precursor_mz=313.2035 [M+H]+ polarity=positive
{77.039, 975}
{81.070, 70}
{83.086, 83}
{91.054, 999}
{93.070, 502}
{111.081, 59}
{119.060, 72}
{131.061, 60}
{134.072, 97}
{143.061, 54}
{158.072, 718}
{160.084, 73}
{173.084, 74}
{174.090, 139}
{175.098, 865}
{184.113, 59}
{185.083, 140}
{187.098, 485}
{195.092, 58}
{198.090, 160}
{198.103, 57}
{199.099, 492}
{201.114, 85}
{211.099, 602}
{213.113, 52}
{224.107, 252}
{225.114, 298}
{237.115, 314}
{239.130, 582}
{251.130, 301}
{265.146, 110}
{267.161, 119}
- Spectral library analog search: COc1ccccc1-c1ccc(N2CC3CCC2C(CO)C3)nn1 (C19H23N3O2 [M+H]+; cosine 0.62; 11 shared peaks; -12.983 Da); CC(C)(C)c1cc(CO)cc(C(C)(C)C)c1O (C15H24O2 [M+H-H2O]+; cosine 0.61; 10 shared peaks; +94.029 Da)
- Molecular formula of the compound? C18H24N4O
- Assigned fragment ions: 239.130 C14H15N4+, 211.099 C12H11N4+, 199.099 C11H11N4+, 175.098 C9H11N4+, 158.072 C9H8N3+, 93.070 C7H9+, 91.054 C7H7+, 77.039 C6H5+
- Do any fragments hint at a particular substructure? 77.039 = phenyl
- Total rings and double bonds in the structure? 9
- Translate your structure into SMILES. CCOC1CC(Nc2cccc(-c3ncn(C)n3)c2)C12CCC2
- MS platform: Bruker timsTOF Pro 2
- Energy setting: 40 eV
- Collision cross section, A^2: 179.3
